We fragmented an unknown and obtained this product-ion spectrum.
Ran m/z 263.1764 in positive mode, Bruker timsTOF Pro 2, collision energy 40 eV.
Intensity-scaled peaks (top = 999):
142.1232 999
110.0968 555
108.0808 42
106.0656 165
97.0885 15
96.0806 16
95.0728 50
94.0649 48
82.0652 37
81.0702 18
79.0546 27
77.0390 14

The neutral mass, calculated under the [M+H]+ assumption, is 263.1764 - 1.0073 = 262.1691 Da.
Note: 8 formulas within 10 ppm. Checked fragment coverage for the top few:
C12H23FN2O3 -0.6 ppm, 81%
C15H22N2O2 +3.8 ppm, 93%
C12H26N2O2S -9.1 ppm, 81%
C8H19FN8O +9.7 ppm, 89%
Final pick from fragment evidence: C15H22N2O2, at +3.8 ppm, RDBE 6.
With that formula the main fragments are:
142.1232 C8H16NO+, loss of C7H7NO
110.0968 C7H12N+, loss of C8H11NO2
108.0808 C7H10N+, loss of C8H13NO2
106.0656 C7H8N+, loss of C8H15NO2
95.0728 C6H9N+, loss of C9H14NO2
94.0649 C6H8N+, loss of C9H15NO2
82.0652 C5H8N+, loss of C10H15NO2
Explained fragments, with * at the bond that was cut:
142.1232 *CN1CCCC(COC)C1
110.0968 *CC1CCCN(C*)C1
108.0808 *CC1CCCN(C*)C1
94.0649 *Nc1ccccc1
Spectrum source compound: C1(COC)CCCN(CC(=O)Nc2ccccc2)C1, C15H22N2O2.
